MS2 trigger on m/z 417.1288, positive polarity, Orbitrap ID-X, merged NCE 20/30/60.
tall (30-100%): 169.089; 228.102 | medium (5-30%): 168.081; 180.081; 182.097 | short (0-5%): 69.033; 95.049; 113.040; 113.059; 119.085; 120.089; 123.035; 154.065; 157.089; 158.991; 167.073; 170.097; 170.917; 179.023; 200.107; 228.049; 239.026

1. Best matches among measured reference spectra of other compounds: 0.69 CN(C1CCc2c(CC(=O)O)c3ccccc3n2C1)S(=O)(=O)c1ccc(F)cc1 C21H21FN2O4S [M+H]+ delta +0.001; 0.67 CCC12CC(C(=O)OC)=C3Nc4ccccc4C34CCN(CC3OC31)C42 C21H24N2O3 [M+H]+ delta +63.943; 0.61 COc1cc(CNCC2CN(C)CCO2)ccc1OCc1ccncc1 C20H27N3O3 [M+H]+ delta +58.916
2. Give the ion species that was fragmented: [M+H]+
3. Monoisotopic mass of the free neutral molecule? 416.1206
4. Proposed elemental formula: C21H21FN2O4S
5. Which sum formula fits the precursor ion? C21H22FN2O4S+
6. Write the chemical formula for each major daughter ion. 228.102 C14H14NO2+; 182.097 C13H12N+; 180.081 C13H10N+; 170.097 C12H12N+; 168.081 C12H10N+; 158.991 C6H4FO2S+
7. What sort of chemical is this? Carbazoles
8. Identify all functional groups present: carboxylic acid; sulfonamide; benzene ring; indole; aryl fluoride
9. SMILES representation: c12ccccc1c1c(n2CC(=O)O)CCC(N(C)S(=O)(=O)c2ccc(F)cc2)C1
